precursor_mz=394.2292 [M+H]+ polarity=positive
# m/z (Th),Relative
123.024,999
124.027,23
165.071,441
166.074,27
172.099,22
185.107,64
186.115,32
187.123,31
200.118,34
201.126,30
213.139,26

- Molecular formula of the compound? C24H28FN3O
- Elemental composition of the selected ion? C24H29FN3O+
- Peak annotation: 200.118 C12H14N3+; 187.123 C12H15N2+; 186.115 C12H14N2+; 185.107 C12H13N2+; 165.071 C10H10FO+; 123.024 C7H4FO+
- What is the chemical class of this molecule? Organooxygen compounds / Carbonyl compounds
- Functional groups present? ketone; tertiary amine; aniline nitrogen; benzene ring; piperidine; aryl fluoride
- Proposed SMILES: CN1CCN2c3c(cccc31)C1CN(CCCC(=O)c3ccc(F)cc3)CCC12
- Substance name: lumateperone
- MS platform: Orbitrap ID-X
- CE: NCE 60%
